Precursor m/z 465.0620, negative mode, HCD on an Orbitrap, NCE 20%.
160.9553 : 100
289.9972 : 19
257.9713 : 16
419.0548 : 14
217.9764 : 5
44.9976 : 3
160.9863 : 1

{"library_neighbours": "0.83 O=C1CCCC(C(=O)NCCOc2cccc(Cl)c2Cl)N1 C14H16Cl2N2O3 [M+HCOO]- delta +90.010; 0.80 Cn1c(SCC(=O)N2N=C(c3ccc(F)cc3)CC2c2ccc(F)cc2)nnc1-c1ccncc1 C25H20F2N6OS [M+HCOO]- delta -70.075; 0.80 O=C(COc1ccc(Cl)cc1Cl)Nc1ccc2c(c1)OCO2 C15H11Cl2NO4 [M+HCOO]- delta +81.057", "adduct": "[M+HCOO]-", "formula": "C20H18Cl2N2O4", "groups": "ester, amide, methoxy, benzene ring, indole, aryl chloride", "smiles": "COC(=O)C(Cc1c[nH]c2ccccc12)NC(=O)COc1ccc(Cl)cc1Cl"}
